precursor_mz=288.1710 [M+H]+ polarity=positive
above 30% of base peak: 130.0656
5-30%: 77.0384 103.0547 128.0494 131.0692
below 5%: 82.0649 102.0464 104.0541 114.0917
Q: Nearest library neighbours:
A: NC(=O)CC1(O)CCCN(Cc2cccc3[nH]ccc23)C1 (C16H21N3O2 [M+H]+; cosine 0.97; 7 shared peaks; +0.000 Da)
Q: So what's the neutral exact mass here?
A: 287.1634
Q: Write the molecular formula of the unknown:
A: C16H21N3O2
Q: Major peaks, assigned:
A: 130.0656 C9H8N+; 128.0494 C9H6N+; 77.0384 C6H5+
Q: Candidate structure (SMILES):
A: COCC1(C(N)=O)CCCN1Cc1cccc2[nH]ccc12
Q: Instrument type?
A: Bruker timsTOF Pro 2
Q: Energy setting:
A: 60 eV
Q: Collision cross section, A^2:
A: 164.4
